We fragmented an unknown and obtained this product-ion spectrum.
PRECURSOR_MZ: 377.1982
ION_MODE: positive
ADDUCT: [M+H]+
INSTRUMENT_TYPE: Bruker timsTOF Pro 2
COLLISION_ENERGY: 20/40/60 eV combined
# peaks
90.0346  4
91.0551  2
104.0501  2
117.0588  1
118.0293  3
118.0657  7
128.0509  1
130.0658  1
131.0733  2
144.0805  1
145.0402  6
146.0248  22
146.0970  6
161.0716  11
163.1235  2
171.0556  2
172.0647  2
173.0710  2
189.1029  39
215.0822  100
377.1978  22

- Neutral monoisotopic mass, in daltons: 376.1899
- Assign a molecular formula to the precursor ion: C22H25N4O2+
- Peak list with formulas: 215.0822 C12H11N2O2+; 189.1029 C11H13N2O+; 161.0716 C9H9N2O+; 146.0970 C10H12N+; 118.0657 C8H8N+
- How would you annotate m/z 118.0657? C8H8N+
- Neutral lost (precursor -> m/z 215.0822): C10H14N2
- So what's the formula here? C22H24N4O2
- Equivalents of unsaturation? 13
- Structural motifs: aniline nitrogen; urea; benzene ring; pyrrolidine
- Identify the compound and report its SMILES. c1(NC(=O)N2CCC(Nc3ccccc3)C2)ccc(-c2nc(C)c(C)o2)cc1
